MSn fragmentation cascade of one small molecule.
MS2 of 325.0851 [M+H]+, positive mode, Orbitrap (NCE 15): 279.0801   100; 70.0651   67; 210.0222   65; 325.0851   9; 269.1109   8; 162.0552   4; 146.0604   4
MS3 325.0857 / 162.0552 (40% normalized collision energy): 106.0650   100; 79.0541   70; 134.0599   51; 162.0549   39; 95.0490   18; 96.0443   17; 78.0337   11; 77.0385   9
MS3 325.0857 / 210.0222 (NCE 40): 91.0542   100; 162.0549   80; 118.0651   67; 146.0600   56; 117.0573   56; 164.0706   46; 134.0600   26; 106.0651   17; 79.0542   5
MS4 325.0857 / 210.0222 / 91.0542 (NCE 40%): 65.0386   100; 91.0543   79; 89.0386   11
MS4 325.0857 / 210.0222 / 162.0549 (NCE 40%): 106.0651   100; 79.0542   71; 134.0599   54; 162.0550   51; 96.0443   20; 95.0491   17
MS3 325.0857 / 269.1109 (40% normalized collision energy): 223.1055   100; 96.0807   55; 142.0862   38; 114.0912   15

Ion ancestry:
C14H17N2O5S+, minus C5H9NO2 gives C9H8NO3S+, minus C2HNO3S gives C7H7+
C14H17N2O5S+, minus C5H9NO2 gives C9H8NO3S+, minus OS gives C9H8NO2+
Empirical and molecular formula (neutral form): C14H16N2O5S. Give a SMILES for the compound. CN1C(=O)Cc2cc(S(=O)(=O)N3CCCC3C(=O)O)ccc21.
